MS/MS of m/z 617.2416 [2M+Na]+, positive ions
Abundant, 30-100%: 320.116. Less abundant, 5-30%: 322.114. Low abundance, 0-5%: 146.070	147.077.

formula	C12H19N5O2S
rdbe	6
smiles	Cc1nn(C)c(C)c1S(=O)(=O)Nc1ccn(C(C)C)n1
instrument	Bruker timsTOF Pro 2
collision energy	20/40/60 eV combined
ccs	238.1
